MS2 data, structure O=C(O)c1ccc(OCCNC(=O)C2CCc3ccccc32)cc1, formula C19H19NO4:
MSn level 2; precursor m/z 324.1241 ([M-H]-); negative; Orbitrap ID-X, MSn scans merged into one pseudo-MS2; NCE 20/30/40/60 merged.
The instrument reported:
{"peakList": [[65.0394, 9, "C5H5-"], [93.0343, 100, "C6H5O-"], [137.0237, 33, "C7H5O3-"], [324.1229, 7, "C19H18NO4-"]]}
